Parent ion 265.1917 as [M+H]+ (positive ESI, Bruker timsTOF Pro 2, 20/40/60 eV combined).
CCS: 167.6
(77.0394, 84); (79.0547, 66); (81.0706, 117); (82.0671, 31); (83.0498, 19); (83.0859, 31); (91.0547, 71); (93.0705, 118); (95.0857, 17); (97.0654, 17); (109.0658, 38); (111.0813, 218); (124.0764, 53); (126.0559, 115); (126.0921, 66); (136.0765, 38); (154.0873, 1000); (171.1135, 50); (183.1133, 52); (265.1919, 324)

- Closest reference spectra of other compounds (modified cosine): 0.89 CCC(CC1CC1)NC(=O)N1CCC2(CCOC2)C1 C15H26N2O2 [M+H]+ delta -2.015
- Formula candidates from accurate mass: C15H24N2O2 (+2.4 ppm), C14H29ClO2 (-4.5 ppm), C8H21FN8O (+8.3 ppm); 7 CHNOPSFCl formulas within 10 ppm
- What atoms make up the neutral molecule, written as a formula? C15H24N2O2
- Fragment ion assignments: 154.0873 C8H12NO2+, 126.0559 C6H8NO2+, 111.0813 C7H11O+, 93.0705 C7H9+, 81.0706 C6H9+
- What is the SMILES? O=C(NC1CC12CCCC2)N1CCC2(CCOC2)C1
